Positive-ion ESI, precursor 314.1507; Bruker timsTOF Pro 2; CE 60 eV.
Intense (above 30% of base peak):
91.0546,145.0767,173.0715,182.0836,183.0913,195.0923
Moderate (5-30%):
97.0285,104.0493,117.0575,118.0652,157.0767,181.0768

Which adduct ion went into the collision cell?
[M+H]+
From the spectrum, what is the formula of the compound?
C17H19N3O3
Substructures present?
amide, alcohol, benzene ring, imidazole
Connectivity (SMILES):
O=C(C1CCOC1c1nccn1-c1ccccc1)N1CC(O)C1
